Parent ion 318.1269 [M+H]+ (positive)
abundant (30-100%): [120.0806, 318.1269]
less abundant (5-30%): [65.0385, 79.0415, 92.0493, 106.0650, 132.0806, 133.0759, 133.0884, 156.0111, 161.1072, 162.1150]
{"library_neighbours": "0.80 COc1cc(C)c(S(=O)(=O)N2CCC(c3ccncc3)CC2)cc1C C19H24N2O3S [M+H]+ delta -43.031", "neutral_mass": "317.1198", "candidate_formulas": "C16H19N3O2S (-0.5 ppm), C14H13F2N7 (-1.3 ppm), C8H21ClFN7OS (-1.5 ppm), C11H22F2NO5P (-2.3 ppm), C10H25Cl2N5S (-3.6 ppm); 25 CHNOPSFCl formulas within 5 ppm", "formula": "C16H19N3O2S", "groups": "aniline nitrogen; sulfonamide; benzene ring; pyridine; piperidine", "smiles": "Nc1ccc(S(=O)(=O)N2CCCCC2c2cccnc2)cc1", "instrument": "Orbitrap ID-X, MSn scans merged into one pseudo-MS2", "collision_energy": "NCE 20/40/45/60 merged"}
